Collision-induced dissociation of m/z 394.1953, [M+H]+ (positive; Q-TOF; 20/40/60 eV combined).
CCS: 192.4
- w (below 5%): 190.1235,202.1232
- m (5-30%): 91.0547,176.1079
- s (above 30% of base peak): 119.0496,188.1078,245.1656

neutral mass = 393.1875
precursor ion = C23H28N3OS+
fragments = 245.1656 C15H21N2O+, 188.1078 C12H14NO+, 176.1079 C11H14NO+, 119.0496 C8H7O+, 91.0547 C7H7+
formula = C23H27N3OS
rdbe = 12
groups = amide; tertiary amine; benzene ring; thiazole
smiles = c1cc(C)cc(C(=O)N2CCCN(C(C)Cc3nc4ccccc4s3)CC2)c1
